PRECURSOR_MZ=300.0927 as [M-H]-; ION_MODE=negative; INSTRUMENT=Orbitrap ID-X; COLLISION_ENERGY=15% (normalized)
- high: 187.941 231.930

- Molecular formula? C14H15N5OS
- Report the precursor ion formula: C14H14N5OS-
